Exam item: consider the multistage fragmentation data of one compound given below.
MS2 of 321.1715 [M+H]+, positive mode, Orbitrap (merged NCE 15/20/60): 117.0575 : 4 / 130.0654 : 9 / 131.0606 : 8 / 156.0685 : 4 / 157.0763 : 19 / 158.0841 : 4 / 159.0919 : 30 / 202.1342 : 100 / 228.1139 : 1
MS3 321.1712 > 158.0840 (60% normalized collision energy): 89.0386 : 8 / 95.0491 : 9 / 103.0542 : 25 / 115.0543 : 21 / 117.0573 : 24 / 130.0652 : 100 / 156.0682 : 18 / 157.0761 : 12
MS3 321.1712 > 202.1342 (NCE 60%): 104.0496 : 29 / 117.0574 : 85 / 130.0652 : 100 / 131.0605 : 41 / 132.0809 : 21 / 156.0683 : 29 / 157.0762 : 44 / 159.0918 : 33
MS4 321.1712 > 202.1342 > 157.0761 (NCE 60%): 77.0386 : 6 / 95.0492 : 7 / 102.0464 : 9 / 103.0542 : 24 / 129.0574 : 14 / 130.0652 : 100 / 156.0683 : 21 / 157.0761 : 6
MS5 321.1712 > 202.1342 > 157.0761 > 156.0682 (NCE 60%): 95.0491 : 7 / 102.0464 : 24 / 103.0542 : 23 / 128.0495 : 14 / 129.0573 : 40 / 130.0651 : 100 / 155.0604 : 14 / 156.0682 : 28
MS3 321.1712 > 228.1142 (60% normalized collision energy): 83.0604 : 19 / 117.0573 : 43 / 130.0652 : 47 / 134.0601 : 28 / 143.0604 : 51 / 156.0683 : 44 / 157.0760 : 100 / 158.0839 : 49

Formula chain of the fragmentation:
C19H21N4O+ -(C9H11N2O)-> C10H10N2+
C19H21N4O+ -(C7H5NO)-> C12H16N3+ -(C2H7N)-> C10H9N2+ -(H)-> C10H8N2+
C19H21N4O+ -(C6H7N)-> C13H14N3O+
Question: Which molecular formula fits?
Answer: C19H20N4O
Question: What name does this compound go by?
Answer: iGOT1-01
Question: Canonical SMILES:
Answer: O=C(Nc1ccccc1)N1CCN(c2cccc3[nH]ccc23)CC1
